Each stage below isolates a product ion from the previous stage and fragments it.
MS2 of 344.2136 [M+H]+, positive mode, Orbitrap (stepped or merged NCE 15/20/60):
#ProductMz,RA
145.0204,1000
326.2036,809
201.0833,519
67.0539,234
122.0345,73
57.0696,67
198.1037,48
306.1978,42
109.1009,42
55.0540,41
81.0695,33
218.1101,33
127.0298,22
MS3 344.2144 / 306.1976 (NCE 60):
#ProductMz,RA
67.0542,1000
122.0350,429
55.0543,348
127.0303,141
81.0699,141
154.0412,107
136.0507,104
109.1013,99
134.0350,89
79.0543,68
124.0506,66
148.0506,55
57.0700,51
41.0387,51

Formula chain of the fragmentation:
C17H28F2N3O2+, minus FH3O gives C17H25FN3O+
Q: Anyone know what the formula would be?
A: C17H27F2N3O2
Q: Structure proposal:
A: CC(C)Cn1ncc(C(=O)NCC2(O)CCCCCC2)c1C(F)F
